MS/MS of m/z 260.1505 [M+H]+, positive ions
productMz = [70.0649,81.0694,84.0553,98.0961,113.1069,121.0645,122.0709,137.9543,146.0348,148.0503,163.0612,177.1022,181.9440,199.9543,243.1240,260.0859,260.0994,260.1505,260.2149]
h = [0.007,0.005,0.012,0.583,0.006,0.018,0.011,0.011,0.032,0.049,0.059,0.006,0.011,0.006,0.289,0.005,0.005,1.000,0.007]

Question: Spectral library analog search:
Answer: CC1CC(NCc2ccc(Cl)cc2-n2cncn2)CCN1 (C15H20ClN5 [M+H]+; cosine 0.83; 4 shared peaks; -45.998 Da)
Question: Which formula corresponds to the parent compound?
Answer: C13H17N5O
Question: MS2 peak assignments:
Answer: 243.1240 C13H15N4O+; 163.0612 C7H7N4O+; 148.0503 C7H6N3O+; 146.0348 C7H4N3O+; 98.0961 C6H12N+
Question: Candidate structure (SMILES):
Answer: CC1NCCCC1NC(=O)c1cnc2nccn2c1
Question: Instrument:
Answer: Orbitrap ID-X
Question: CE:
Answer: NCE 20%
